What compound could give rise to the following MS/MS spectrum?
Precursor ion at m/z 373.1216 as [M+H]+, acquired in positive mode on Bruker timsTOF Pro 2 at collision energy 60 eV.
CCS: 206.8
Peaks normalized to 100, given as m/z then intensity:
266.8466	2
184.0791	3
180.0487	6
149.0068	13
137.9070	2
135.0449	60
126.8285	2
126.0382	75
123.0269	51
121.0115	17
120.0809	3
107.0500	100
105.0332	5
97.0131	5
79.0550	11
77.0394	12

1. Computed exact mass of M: 372.1144
2. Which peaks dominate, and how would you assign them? 135.0449 C8H7O2+; 126.0382 C6H8NS+; 107.0500 C7H7O+
3. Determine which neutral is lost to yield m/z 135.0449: C11H14N2O2S
4. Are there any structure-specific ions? 105.0332 = benzoyl, 77.0394 = phenyl
5. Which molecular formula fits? C19H20N2O4S
6. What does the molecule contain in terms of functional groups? carboxylic acid; amide; lactam; benzene ring; thiophene
7. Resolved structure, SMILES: CN(Cc1ccc(C(=O)O)cc1)C(=O)C1CC(=O)N(C)C1c1cccs1
